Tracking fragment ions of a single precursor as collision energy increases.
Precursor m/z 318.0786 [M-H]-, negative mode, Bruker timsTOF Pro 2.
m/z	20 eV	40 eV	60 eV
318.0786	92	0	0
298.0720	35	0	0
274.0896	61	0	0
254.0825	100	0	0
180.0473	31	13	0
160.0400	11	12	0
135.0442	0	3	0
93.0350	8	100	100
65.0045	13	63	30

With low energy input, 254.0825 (C15H12NO3-) is the prominent product ion; with high energy input, 93.0350 (C6H5O-) is.
Q: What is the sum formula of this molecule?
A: C16H14FNO5
Q: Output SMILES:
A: O=C(c1ccc(Oc2ccccc2)o1)N1CCC(F)(C(=O)O)C1
